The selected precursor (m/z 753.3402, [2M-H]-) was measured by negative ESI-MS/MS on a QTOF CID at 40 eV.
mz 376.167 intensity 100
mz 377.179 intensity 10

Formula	C22H23N3O3
